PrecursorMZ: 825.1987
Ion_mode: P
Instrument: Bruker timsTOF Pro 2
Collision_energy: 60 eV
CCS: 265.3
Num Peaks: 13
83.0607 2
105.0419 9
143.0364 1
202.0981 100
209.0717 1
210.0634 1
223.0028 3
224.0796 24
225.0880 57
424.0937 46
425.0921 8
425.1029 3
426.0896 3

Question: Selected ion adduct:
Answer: [2M+Na]+
Question: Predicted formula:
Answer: C19H19N3O5S
Question: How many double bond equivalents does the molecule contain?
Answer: 12
Question: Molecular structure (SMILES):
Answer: COC(=O)c1cccc(S(=O)(=O)Nc2c(C)n(C)n(-c3ccccc3)c2=O)c1
Question: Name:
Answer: methyl 3-[(1,5-dimethyl-3-oxo-2-phenyl-2,3-dihydro-1H-pyrazol-4-yl)sulfamoyl]benzoate
